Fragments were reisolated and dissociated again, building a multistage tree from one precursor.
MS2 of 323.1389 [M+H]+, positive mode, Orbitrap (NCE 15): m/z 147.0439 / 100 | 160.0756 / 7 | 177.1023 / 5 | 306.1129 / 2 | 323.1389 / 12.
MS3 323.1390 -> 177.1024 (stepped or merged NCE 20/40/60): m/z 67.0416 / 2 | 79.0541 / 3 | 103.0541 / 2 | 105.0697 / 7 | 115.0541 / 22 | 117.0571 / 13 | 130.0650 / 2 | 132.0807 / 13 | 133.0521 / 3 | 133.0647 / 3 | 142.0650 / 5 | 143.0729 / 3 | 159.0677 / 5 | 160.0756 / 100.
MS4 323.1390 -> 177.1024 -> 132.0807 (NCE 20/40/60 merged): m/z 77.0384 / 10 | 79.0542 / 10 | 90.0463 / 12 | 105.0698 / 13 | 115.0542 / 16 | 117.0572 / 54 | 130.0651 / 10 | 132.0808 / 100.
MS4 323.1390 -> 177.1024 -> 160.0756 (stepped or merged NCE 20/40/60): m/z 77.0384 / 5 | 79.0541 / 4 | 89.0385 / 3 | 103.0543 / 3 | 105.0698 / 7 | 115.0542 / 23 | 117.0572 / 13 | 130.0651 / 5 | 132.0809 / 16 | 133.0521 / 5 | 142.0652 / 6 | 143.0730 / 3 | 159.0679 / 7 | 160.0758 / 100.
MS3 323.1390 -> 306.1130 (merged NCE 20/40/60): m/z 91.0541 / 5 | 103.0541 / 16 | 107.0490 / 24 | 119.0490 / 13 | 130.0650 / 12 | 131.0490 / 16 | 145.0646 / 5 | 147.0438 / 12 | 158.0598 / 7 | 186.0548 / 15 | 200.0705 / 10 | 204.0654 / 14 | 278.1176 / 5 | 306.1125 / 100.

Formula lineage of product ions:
C19H19N2O3+ -(C9H6O2)-> C10H13N2O+ -(CH3NO)-> C9H10N+
C19H19N2O3+ -(C9H6O2)-> C10H13N2O+ -(H3N)-> C10H10NO+
C19H19N2O3+ -(H3N)-> C19H16NO3+
Predicted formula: C19H18N2O3. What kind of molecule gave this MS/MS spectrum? Organoheterocyclic compounds > Indoles and derivatives. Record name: N-(p-Coumaroyl) Serotonin. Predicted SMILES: O=C(C=Cc1ccc(O)cc1)NCCc1c[nH]c2ccc(O)cc12. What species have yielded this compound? Carthamus tinctorius, Amorphophallus konjac, Centaurea nigra and 1 more.
